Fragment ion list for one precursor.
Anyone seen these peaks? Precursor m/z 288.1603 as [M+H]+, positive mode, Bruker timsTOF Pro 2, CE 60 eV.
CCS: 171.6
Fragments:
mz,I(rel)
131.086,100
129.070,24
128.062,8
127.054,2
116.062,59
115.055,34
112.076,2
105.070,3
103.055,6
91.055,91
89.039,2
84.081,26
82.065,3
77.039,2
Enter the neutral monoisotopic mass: 287.1521. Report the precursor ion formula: C17H22NO3+. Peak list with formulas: 131.086 C10H11+, 116.062 C9H8+, 115.055 C9H7+, 91.055 C7H7+, 84.081 C5H10N+. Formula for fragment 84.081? C5H10N+. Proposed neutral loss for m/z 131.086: C7H11NO3. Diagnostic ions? 91.055 = benzyl/tropylium. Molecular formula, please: C17H21NO3. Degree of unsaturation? 8. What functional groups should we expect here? carboxylic acid, amide, benzene ring, pyrrolidine. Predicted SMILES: CC1(C(=O)O)CCN(C(=O)Cc2ccc3c(c2)CCC3)C1. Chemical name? 1-[2-(2,3-dihydro-1H-inden-5-yl)acetyl]-3-methylpyrrolidine-3-carboxylic acid.
